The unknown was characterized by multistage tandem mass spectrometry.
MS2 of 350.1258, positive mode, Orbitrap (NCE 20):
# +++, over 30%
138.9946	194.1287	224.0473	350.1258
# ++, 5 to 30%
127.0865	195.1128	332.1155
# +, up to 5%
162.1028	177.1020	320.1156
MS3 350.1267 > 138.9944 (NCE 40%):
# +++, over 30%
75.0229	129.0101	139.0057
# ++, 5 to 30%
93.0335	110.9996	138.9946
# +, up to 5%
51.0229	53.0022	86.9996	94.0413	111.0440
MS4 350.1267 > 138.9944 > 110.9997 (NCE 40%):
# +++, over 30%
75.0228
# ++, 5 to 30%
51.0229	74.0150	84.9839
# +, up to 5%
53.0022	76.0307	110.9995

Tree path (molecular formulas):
C17H21ClN3O3+ -(C10H17N3O2)-> C7H4ClO+ -(CO)-> C6H4Cl+
Adduct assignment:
[M+H]+
Candidate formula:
C17H20ClN3O3
2D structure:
COCCn1cc(C2OCCC2NC(=O)c2ccc(Cl)cc2)cn1
